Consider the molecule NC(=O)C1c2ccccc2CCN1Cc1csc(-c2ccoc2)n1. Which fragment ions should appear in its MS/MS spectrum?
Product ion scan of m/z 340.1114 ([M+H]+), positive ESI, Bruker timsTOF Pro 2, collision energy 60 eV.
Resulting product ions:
high (> 30 %) at m/z 70.9964,94.0298,164.0173.
mid (5–30 %) at m/z 109.0112,130.0659.
low (≤ 5 %) at m/z 132.0824,136.0231.
CCS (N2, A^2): 177.4
